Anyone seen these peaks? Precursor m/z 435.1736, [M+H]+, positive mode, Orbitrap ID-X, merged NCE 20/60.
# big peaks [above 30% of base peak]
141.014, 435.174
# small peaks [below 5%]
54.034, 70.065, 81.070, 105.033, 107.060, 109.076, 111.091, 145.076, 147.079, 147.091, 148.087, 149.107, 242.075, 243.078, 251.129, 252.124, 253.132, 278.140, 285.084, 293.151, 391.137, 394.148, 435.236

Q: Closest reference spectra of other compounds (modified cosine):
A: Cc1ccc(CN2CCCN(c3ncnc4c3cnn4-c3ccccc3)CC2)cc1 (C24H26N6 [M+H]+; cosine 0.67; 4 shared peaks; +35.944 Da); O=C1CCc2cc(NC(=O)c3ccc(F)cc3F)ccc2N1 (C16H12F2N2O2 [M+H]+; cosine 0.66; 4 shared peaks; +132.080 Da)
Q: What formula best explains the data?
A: C23H20F2N6O
Q: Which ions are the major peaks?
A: 141.014 C7H3F2O+
Q: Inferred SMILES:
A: Cc1nn(-c2ccc(Nc3ccc(NC(=O)c4c(F)cccc4F)cc3)nn2)c(C)c1C
